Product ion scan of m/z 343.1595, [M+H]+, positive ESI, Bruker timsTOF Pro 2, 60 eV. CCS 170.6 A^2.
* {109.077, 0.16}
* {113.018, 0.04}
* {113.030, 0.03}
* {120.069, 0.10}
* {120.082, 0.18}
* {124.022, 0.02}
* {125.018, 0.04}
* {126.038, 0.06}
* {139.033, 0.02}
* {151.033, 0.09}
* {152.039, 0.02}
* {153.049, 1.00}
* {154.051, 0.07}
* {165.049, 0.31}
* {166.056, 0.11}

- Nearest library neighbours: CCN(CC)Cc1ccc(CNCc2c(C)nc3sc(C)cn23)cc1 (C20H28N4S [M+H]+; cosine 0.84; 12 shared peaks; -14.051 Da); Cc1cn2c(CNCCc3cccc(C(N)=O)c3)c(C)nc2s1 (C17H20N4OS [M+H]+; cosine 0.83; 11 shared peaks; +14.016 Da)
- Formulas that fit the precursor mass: C19H28Cl2O (+1.5 ppm), C18H22N4OS (+2.3 ppm), C15H18N8O2 (-8.9 ppm); 54 CHNOPSFCl formulas within 10 ppm
- Composition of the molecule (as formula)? C18H22N4OS
- Neutral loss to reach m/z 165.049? C10H14N2O
- Canonical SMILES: CC(=O)Nc1ccc(CCNCc2c(C)nc3sc(C)cn23)cc1
